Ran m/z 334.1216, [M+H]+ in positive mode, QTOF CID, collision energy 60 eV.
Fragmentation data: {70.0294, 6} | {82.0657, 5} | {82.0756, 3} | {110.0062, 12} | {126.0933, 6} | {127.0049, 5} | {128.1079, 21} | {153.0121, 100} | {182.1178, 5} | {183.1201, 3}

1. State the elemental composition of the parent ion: C16H20N3O3S+
2. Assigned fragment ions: 182.1178 C10H16NO2+; 153.0121 C6H5N2OS+; 128.1079 C7H14NO+; 126.0933 C7H12NO+; 82.0657 C5H8N+; 70.0294 C3H4NO+
3. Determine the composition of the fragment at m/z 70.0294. C3H4NO+
4. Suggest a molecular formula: C16H19N3O3S
5. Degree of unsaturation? 9
6. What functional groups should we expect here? amide, morpholine, thiophene, pyrimidine
7. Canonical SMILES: O=C(CCn1cnc2sccc2c1=O)N1CCOC2CCCC21
8. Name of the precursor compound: 3-(3-{octahydrocyclopenta[b][1,4]oxazin-4-yl}-3-oxopropyl)-3H,4H-thieno[2,3-d]pyrimidin-4-one
